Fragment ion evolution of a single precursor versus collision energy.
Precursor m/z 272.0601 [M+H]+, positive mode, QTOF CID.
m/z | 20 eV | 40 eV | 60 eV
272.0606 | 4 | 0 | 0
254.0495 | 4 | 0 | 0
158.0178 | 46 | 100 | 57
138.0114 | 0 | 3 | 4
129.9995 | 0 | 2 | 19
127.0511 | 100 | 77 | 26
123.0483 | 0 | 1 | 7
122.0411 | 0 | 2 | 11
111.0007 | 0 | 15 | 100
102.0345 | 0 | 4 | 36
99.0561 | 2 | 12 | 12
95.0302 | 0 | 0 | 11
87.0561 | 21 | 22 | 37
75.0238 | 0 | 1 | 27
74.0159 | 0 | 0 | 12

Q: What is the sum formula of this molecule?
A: C11H11ClFN3O2
Q: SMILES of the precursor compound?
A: O=C(CNc1ccc(Cl)cc1F)N1CCNC1=O
Q: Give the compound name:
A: 1-{2-[(4-chloro-2-fluorophenyl)amino]acetyl}imidazolidin-2-one
